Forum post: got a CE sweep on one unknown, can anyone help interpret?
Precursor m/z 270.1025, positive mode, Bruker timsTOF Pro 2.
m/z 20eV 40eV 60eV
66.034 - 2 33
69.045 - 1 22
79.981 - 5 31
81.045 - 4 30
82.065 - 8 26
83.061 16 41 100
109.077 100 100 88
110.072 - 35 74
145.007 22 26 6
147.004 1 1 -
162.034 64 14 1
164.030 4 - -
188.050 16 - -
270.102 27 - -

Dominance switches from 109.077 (C6H9N2+) to 83.061 (C4H7N2+) across the collision energy range.
ADDUCT	[M+H]+
FRAGMENTS	188.050 C6H10N3O2S+, 162.034 C4H8N3O2S+, 145.007 C4H5N2O2S+, 110.072 C5H8N3+, 109.077 C6H9N2+, 83.061 C4H7N2+, 81.045 C4H5N2+, 79.981 H2NO2S+
FORMULA	C10H15N5O2S
SMILES	CC(NS(=O)(=O)c1cnn(C)c1)c1cnn(C)c1
